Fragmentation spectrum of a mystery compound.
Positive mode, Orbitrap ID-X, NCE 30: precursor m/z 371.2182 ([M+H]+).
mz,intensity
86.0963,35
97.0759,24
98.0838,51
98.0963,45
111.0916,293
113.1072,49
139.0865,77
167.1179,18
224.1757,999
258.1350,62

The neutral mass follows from [M+H]+ as 371.2182 - 1.0073 = 370.2109 Da.
Only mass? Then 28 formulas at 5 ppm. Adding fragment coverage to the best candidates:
C14H26F4N6O +1.4 ppm, 96%
C19H26N6O2 -2.2 ppm, 100%
C10H28FN10O2P -2.5 ppm, 100%
Parsimony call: C19H26N6O2 (-2.2 ppm, RDBE 10) beats C10H28FN10O2P, which covers the fragments equally but needs more heteroatom kinds.
Consistent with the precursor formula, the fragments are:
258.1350 C13H16N5O+, loss of C6H11NO
224.1757 C12H22N3O+, loss of C7H5N3O
139.0865 C7H11N2O+, loss of C12H16N4O
113.1072 C6H13N2+, loss of C13H14N4O2
111.0916 C6H11N2+, loss of C13H16N4O2
98.0963 C6H12N+, loss of C13H15N5O2
98.0838 C5H10N2+, loss of C14H17N4O2
The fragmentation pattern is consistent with O=C(CN1CCN(Cc2nc(-c3ccccn3)no2)CC1)N1CCCCC1, formula C19H26N6O2.
